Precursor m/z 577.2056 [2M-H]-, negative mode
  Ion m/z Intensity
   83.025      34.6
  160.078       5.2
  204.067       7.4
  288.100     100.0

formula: C14H15N3O4
smiles: CCC(NC(=O)c1cccc(C(=O)O)c1)c1noc(C)n1
instrument: Bruker timsTOF Pro 2
collision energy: 40 eV
ccs: 232.3
